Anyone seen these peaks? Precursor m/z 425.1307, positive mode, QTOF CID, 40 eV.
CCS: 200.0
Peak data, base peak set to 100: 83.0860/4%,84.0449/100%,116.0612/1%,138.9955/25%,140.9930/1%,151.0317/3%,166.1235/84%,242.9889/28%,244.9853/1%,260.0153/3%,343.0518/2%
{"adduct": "[M+H]+", "fragments": "166.1235 C10H16NO+, 84.0449 C4H6NO+, 83.0860 C6H11+", "formula": "C20H25ClN2O4S", "rdbe": "9", "smiles": "O=C1CC(NC(=O)C2(S(=O)(=O)c3ccc(Cl)cc3)CC2)CN1C1CCCCC1"}
